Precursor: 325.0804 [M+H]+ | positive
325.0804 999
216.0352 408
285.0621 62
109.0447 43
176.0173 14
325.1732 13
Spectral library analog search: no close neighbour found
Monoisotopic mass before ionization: 324.0733
Q: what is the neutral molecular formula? C18H13FN2OS
Which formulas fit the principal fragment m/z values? 285.0621 C16H12FNOS+, 216.0352 C11H8N2OS+, 109.0447 C7H6F+
What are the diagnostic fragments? 109.0447 = fluorobenzyl
Detected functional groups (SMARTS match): nitrile; thioether; benzene ring; pyridine; aryl fluoride
Annotated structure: N#CCSc1nccc2c(OCc3ccc(F)cc3)cccc12
Which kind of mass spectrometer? Orbitrap ID-X
CE: NCE 20%
